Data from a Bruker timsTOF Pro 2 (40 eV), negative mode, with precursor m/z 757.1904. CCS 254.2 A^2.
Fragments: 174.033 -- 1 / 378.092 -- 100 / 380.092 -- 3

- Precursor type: [2M-H]-
- Mass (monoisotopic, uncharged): 379.0991
- Top-ranked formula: C20H17N3O3S
- Fragment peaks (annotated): 378.092 C20H16N3O3S-
- What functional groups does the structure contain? phenol, thioether, benzene ring
- Structure, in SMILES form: Cc1nnc(SCc2cc(=O)oc3cc(O)ccc23)n1Cc1ccccc1
- So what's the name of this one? 4-{[(4-benzyl-5-methyl-4H-1,2,4-triazol-3-yl)sulfanyl]methyl}-7-hydroxy-2H-chromen-2-one
